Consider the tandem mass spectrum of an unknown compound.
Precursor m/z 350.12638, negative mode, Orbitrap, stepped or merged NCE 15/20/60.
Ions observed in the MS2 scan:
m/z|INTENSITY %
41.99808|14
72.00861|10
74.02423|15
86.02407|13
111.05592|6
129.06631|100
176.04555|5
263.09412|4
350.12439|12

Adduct [M-H]- -> M = 350.12638 + 1.0073 = 351.1337 Da
32 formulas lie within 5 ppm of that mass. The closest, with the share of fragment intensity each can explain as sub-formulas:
C18H17N5O3 +1.5 ppm, 100%
C15H18FN5O4 -1.8 ppm, 100%
C16H22N3O4P -3.2 ppm, 100%
C14H21F3N3O2P +3.7 ppm, 100%
C17H22ClN3O3 -3.7 ppm, 100%
Equal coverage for C17H22ClN3O3 and C18H17N5O3 in the MS/MS; the formula we report is C17H22ClN3O3 (-3.7 ppm, RDBE 8).
Fragments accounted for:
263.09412 C14H16ClN2O-, loss of C3H5NO2
129.06631 C5H9N2O2-, loss of C12H12ClNO
111.05592 C5H7N2O-, loss of C12H14ClNO2
86.02407 C3H4NO2-, loss of C14H17ClN2O
74.02423 C2H4NO2-, loss of C15H17ClN2O
72.00861 C2H2NO2-, loss of C15H19ClN2O
41.99808 CNO-, loss of C16H21ClN2O2; cyanate
Taken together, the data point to NC(=O)C1CN(C(=O)NCC2(c3ccc(Cl)cc3)CCC2)CCO1 (C17H22ClN3O3).
